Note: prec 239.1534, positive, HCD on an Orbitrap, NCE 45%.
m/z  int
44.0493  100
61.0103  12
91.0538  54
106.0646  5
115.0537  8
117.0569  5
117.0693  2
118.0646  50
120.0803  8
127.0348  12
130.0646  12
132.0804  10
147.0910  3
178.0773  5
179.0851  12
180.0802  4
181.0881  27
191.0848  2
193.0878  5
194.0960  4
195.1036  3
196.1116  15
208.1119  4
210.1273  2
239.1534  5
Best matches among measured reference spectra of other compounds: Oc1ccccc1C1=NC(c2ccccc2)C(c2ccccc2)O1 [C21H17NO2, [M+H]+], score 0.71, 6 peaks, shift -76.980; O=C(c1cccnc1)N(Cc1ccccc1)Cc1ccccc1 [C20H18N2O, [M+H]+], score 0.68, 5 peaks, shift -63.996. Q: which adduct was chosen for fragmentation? [M+H]+. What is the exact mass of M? 238.1470. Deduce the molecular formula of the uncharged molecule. C16H18N2. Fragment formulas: 196.1116 C14H14N+; 181.0881 C13H11N+; 118.0646 C8H8N+; 91.0538 C7H7+; 44.0493 C2H6N+. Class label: Tetrahydroisoquinolines / 4-phenyltetrahydroisoquinolines. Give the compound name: Nomifensine. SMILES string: CN1Cc2c(N)cccc2C(c2ccccc2)C1.
